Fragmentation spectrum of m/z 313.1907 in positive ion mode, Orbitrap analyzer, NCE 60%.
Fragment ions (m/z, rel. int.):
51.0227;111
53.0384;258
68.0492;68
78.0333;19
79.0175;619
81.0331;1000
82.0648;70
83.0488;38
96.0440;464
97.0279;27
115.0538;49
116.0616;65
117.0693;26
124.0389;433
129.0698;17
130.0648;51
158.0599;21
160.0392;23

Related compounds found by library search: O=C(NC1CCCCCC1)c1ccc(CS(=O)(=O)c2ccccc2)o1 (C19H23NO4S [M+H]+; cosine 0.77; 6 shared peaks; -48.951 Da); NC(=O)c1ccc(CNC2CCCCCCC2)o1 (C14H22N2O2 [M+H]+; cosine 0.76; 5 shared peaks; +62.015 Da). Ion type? [M+H]+. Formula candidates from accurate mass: C19H24N2O2 (-1.1 ppm), C10H26FN6O2P (-1.5 ppm), C14H24F4N2O (+3.0 ppm), C12H24N8S (-3.3 ppm); 13 CHNOPSFCl formulas within 5 ppm. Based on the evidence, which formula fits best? C19H24N2O2. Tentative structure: CCN(CC)Cc1ccc(C(=O)NC2Cc3ccccc3C2)o1.
